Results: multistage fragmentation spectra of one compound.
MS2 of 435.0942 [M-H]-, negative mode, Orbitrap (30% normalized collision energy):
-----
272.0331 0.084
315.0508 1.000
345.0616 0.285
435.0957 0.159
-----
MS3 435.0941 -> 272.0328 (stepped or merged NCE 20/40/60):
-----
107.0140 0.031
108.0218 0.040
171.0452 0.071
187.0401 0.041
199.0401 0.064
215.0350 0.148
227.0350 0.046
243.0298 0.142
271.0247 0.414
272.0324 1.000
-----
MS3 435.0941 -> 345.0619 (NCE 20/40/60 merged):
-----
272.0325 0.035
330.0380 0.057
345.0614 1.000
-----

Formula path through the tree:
C20H19O11- -(C6H11O5)-> C14H8O6-
C20H19O11- -(C3H6O3)-> C17H13O8-
Deduce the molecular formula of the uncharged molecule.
C20H20O11
Biosynthetic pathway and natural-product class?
Shikimates and Phenylpropanoids > Xanthones
Top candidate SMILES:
COc1cc2c(=O)c3c(O)c(C4OC(CO)C(O)C(O)C4O)c(O)cc3oc2cc1O
Proposed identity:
7-O-Methylmangiferin
